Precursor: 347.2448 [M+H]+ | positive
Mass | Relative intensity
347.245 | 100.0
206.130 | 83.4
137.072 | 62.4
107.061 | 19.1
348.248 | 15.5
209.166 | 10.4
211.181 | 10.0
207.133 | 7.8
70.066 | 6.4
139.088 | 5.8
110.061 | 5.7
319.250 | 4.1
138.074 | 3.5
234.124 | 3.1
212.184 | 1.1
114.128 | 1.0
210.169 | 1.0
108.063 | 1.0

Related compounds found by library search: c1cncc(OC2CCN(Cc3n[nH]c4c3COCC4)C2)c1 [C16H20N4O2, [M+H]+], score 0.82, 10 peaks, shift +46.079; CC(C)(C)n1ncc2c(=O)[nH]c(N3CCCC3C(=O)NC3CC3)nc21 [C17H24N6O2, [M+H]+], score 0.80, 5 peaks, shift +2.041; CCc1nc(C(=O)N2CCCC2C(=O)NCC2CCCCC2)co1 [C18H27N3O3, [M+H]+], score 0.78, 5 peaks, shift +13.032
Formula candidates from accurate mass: C16H31FN4O3 (-1.4 ppm), C19H30N4O2 (+1.9 ppm), C18H34O6 (+5.7 ppm), C16H34N4O2S (-7.9 ppm); 18 CHNOPSFCl formulas within 10 ppm
Q: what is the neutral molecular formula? C19H30N4O2
Ion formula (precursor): C19H31N4O2+
Structure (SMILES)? O=C(NCC1CCCCC1)C1CCCN1Cc1n[nH]c2c1COCC2
State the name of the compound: N-(cyclohexylmethyl)-1-({1H,4H,6H,7H-pyrano[4,3-c]pyrazol-3-yl}methyl)pyrrolidine-2-carboxamide
MS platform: Bruker timsTOF Pro 2
CE: stepped 20/40/60 eV
CCS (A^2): 189.3
